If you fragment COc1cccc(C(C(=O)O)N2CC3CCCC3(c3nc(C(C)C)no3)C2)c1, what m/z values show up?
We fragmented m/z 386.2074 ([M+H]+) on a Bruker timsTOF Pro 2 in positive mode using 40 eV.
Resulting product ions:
strong (>30%): 165.0550 [C9H9O3+] 109.0652 [C7H9O+] 110.0968 [C7H12N+] 298.1555 [C17H20N3O2+]
medium (5-30%): 137.0601 [C8H9O2+] 274.1444 [C16H20NO3+] 340.2028 [C20H26N3O2+] 222.1606 [C12H20N3O+]
CCS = 191.8
